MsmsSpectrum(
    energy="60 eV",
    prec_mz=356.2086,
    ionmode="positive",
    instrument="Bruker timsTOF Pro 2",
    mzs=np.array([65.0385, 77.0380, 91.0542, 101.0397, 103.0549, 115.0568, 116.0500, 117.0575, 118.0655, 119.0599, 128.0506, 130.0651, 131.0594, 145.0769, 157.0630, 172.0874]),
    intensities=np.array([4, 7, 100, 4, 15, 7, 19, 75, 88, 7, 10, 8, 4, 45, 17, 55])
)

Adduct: [M+H]+
Formula: C19H25N5O2
Diagnostic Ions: 91.0542 = benzyl/tropylium; 77.0380 = phenyl
Smiles: CC(NCC(O)CC1(C#N)CCOCC1)c1ccc(-n2cncn2)cc1
